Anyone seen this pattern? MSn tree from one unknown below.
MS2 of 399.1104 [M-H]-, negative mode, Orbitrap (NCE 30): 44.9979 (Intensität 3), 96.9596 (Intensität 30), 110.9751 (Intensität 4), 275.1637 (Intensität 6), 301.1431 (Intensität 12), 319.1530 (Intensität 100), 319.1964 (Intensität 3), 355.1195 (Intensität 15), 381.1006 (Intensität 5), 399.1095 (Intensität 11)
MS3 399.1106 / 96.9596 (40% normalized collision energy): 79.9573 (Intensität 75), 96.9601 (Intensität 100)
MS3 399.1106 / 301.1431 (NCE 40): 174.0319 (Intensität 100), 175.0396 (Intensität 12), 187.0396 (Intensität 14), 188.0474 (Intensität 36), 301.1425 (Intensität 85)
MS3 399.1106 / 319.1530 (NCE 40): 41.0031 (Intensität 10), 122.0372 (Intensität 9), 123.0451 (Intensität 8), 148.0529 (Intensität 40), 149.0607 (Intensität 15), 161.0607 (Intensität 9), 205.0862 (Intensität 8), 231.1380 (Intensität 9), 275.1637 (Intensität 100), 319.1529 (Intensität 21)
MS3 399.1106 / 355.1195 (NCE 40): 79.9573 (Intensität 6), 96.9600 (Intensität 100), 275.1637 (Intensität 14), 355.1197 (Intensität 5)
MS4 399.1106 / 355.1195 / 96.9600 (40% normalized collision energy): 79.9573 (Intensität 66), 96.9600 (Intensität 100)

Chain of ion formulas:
C18H23O8S-, minus C18H22O4 gives HO4S-
C18H23O8S-, minus H2O4S gives C18H21O4-
C18H23O8S-, minus O3S gives C18H23O5-
C18H23O8S-, minus CO2 gives C17H23O6S-, minus C17H22O2 gives HO4S-
formula	C18H24O8S
smiles	CC1CCCC(O)CCCC=Cc2cc(OS(=O)(=O)O)cc(O)c2C(=O)O1
